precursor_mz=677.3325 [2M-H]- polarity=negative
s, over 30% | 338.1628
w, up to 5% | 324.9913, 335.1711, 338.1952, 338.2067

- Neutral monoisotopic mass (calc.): 339.1695
- Based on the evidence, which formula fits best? C18H21N5O2
- Instrument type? Bruker timsTOF Pro 2
- Which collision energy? 20 eV
- Collision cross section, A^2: 251.8
